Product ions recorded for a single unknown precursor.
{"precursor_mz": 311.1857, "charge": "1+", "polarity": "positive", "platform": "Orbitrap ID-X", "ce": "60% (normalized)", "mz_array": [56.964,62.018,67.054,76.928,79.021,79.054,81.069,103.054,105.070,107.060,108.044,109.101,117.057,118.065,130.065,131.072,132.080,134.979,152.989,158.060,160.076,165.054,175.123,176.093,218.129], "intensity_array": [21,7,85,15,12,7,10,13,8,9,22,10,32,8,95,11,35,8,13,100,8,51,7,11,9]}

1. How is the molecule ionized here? [M+H]+
2. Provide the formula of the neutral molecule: C18H22N4O
3. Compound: N-[2-(cyclohex-1-en-1-yl)ethyl]-1-(4-methylphenyl)-1H-1,2,3-triazole-4-carboxamide
4. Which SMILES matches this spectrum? Cc1ccc(-n2cc(C(=O)NCCC3=CCCCC3)nn2)cc1
